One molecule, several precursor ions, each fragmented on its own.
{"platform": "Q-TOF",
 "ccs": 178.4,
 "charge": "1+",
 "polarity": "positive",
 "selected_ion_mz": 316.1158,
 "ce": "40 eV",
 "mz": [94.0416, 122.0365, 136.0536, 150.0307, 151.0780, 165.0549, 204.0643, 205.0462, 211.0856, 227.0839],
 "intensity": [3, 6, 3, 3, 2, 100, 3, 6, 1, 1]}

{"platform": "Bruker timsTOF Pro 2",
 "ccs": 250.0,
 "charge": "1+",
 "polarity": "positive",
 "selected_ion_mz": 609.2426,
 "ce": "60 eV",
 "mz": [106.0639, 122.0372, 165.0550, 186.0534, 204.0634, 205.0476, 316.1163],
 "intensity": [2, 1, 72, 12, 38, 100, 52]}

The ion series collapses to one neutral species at 293.1266 from 316.1158 as [M+Na]+; 293.1267 from 609.2426 as [2M+Na]+.
Q: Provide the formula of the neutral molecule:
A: C15H19NO5
Q: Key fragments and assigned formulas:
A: from the [M+Na]+ precursor, 165.0549 C9H9O3+, 122.0365 C7H6O2+
Q: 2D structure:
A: COc1ccc(C(=O)NC2(C(=O)O)CCCC2)c(OC)c1
